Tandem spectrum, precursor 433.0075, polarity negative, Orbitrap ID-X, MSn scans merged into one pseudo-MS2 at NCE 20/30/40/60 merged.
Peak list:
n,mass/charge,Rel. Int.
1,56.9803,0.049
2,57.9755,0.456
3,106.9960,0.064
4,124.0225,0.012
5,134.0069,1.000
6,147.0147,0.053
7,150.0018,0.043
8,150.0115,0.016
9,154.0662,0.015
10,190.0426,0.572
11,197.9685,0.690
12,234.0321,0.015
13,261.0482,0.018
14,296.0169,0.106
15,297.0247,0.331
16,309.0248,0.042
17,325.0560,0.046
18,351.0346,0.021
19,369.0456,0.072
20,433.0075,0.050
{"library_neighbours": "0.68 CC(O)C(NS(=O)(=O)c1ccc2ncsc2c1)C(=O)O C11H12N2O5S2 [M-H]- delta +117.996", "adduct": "[M-H]-", "formula": "C19H15ClN2O4S2", "fragments": "197.9685 C7H4NO2S2-; 190.0426 C11H9ClN-; 134.0069 C7H4NS-", "rdbe": "13", "smiles": "O=C(O)CCCc1cc2cc(Cl)ccc2n1S(=O)(=O)c1ccc2ncsc2c1", "name": "Lanifibranor"}
